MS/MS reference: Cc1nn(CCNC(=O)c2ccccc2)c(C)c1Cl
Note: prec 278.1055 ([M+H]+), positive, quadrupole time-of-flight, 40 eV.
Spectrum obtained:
mz;I(rel);assignment
105.034;1.000;C7H5O+
148.076;0.497;C9H10NO+
77.039;0.273;C6H5+
